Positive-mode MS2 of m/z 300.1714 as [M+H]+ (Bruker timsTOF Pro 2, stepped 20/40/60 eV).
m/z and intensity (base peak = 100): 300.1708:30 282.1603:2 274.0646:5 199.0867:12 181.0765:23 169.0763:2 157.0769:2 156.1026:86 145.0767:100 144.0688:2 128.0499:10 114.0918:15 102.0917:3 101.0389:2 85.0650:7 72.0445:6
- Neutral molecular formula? C17H21N3O2
- Putative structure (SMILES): CC(C)(C)C(=O)NCCC(=O)Nc1cccc2cccnc12
- Compound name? 2,2-dimethyl-N-{2-[(quinolin-8-yl)carbamoyl]ethyl}propanamide
